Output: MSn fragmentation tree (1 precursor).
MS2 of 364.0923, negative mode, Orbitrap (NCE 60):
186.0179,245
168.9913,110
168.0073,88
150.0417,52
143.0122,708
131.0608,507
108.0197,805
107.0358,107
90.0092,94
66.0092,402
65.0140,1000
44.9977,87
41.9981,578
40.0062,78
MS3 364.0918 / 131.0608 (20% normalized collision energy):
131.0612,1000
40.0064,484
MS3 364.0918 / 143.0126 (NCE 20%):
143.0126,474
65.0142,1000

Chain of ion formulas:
C14H15ClN7O3-, minus C6H8ClN5O3 gives C8H7N2-
C14H15ClN7O3-, minus C10H11N3O3 gives C4H4ClN4-
1. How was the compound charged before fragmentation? [M+HCOO]-
2. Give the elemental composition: C13H14ClN7O
3. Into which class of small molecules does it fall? Organoheterocyclic compounds > Diazines > Pyrazines
4. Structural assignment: NC(=NCc1ccccc1)NC(=O)c1nc(Cl)c(N)nc1N
5. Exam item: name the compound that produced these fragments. Benzamil
